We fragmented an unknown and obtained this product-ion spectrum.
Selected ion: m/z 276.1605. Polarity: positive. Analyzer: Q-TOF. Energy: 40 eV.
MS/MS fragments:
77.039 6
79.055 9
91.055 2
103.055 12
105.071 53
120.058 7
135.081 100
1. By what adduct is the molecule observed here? [M+H-NH3]+
2. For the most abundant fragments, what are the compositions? 135.081 C9H11O+, 120.058 C8H8O+, 105.071 C8H9+, 103.055 C8H7+, 79.055 C6H7+
3. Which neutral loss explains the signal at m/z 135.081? C7H11NO2
4. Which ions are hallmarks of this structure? 77.039 = phenyl
5. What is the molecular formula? C16H24N2O3
6. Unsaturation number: 6
7. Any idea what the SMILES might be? COc1ccccc1C(C)CC(=O)N(CC(N)=O)C(C)C
